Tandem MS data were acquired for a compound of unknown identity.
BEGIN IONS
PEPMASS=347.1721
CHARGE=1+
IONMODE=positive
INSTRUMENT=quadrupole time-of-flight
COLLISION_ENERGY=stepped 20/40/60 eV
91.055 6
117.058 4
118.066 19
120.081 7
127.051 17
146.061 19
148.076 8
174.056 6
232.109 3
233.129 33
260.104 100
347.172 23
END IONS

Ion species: [M+H]+
What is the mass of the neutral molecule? 346.1641
Molecular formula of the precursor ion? C17H23N4O4+
MS2 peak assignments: 260.104 C13H14N3O3+; 233.129 C13H17N2O2+; 146.061 C9H8NO+
What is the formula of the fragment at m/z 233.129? C13H17N2O2+
Detected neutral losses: C4H9NO (morpholine) to 260.104
Which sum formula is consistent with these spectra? C17H22N4O4
IHD? 9
Present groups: amide, imide, aniline nitrogen, urea, benzene ring, morpholine
Molecular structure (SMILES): Cc1ccc(C(=O)N2CCOCC2)cc1NCC(=O)N1CCNC1=O
Compound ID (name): 1-(2-{[2-methyl-5-(morpholine-4-carbonyl)phenyl]amino}acetyl)imidazolidin-2-one
